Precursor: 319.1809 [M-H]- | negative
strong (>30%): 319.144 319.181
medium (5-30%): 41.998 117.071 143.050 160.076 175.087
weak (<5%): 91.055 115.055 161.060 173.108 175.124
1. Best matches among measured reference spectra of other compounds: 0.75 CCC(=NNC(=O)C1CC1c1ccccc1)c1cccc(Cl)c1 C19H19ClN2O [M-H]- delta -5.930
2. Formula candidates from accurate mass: C13H28N4O3S (-0.1 ppm), C21H24N2O (-2.1 ppm), C14H21FN8 (+2.7 ppm), C15H29ClN2O3 (+4.7 ppm); 9 CHNOPSFCl formulas within 5 ppm
3. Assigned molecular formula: C21H24N2O
4. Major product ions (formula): 175.087 C10H11N2O-; 160.076 C10H10NO-; 143.050 C10H7O-; 117.071 C9H9-; 41.998 CNO-
5. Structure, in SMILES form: C1C(C(=O)NN=C(CC(C)C)c2ccccc2)C1c1ccccc1
6. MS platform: Orbitrap ID-X, MSn scans merged into one pseudo-MS2
7. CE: merged NCE 20/40/45/60
